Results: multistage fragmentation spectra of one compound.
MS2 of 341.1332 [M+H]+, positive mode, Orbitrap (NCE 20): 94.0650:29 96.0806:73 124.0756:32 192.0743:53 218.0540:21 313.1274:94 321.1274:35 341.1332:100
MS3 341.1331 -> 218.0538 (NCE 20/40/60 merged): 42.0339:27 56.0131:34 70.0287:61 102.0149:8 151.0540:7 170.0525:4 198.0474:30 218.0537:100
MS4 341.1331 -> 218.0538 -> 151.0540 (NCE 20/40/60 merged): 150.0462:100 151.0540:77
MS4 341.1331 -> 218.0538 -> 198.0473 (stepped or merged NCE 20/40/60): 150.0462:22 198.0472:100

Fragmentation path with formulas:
C14H16F3N6O+ -(C6H9N3)-> C8H7F3N3O+ -(CHF2O)-> C7H6FN3+
C14H16F3N6O+ -(C6H9N3)-> C8H7F3N3O+ -(FH)-> C8H6F2N3O+
What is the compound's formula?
C14H15F3N6O
Molecular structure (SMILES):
O=C(C1CCc2n[nH]nc2C1)N1CCn2c(cnc2C(F)(F)F)C1
